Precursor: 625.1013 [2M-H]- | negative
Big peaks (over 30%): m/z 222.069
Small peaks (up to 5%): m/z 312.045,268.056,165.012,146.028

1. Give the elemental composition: C14H16ClNO3S
2. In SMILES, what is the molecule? O=C(CCc1ccccc1Cl)NC1(C(=O)O)CCSC1
3. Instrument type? Bruker timsTOF Pro 2
4. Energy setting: 60 eV
5. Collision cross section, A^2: 236.7
